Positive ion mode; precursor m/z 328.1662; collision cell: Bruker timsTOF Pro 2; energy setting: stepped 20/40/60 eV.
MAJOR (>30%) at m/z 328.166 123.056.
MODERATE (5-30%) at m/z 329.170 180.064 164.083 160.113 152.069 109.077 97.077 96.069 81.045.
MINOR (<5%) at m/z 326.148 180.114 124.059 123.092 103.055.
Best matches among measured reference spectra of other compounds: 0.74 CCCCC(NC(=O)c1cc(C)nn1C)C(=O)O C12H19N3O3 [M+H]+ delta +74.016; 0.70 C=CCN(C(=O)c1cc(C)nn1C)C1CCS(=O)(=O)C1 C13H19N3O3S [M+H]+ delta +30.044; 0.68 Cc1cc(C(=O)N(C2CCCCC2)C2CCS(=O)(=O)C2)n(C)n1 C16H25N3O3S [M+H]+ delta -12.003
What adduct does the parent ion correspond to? [M+H]+
Which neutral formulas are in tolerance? C18H21N3O3 (+1.9 ppm), C16H26NO4P (-3.1 ppm), C15H25N3O3S (-8.4 ppm); 36 CHNOPSFCl formulas within 10 ppm
Give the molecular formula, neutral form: C18H21N3O3
Which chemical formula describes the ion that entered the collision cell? C18H22N3O3+
How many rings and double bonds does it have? 10
List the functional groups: carboxylic acid; amide; benzene ring; pyrazole
Best-matching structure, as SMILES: Cc1cc(C(=O)N(C2CC2)C(Cc2ccccc2)C(=O)O)n(C)n1
